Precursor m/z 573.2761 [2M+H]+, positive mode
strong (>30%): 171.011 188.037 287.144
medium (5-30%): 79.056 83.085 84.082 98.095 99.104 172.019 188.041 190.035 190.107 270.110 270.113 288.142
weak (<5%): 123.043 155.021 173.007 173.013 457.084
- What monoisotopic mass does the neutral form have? 286.1351
- Molecular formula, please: C13H22N2O3S
- 2D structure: CCC(N)(CC)CNS(=O)(=O)c1ccccc1OC
- Instrument: Bruker timsTOF Pro 2
- Energy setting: 20/40/60 eV combined
